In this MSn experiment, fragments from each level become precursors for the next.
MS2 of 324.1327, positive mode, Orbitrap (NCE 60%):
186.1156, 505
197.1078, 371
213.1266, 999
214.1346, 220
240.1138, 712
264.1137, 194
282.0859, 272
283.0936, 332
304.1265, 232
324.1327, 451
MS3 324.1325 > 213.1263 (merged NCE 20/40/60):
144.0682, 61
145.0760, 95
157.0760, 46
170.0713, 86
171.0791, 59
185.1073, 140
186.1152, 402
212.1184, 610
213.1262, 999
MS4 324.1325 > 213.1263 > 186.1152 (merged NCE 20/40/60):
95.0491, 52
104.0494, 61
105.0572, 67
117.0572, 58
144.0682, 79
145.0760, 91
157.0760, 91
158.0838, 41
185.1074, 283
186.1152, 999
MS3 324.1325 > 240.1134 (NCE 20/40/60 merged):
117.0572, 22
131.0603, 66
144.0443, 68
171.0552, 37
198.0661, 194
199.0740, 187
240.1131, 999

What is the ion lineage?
C16H17F3N3O+ -(C2H3F3)-> C14H14N3O+
Adduct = [M+H]+
Formula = C16H16F3N3O
Smiles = C(F)(F)(F)CC(=O)Nc1cccc(-c2cn3c(n2)CCCC3)c1
